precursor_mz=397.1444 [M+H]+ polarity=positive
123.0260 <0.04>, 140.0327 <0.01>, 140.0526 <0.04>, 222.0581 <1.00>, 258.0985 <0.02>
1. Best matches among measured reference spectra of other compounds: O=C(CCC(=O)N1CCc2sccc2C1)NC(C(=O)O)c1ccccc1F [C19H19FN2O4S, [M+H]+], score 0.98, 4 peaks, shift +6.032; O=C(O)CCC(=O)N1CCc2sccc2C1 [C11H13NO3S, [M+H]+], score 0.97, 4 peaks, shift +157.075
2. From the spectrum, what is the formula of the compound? C19H20N6O2S
3. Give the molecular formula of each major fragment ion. 222.0581 C11H12NO2S+; 140.0526 C7H10NS+; 123.0260 C7H7S+
4. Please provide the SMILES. c1cc2c(s1)CCN(C(=O)CCC(=O)Nc1cccc(-c3nnnn3C)c1)C2
5. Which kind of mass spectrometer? Orbitrap ID-X
6. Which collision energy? 20% (normalized)
